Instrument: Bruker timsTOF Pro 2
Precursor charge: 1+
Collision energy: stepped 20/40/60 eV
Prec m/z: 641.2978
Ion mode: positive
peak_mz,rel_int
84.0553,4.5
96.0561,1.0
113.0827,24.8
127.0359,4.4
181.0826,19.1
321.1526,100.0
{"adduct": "[2M+H]+", "neutral_mass": "320.1449", "formula": "C16H18F2N4O", "groups": "amide, benzene ring, aryl fluoride", "smiles": "Cn1cnnc1CNC(=O)C1(c2ccc(F)cc2F)CCCC1", "name": "1-(2,4-difluorophenyl)-N-[(4-methyl-4H-1,2,4-triazol-3-yl)methyl]cyclopentane-1-carboxamide"}
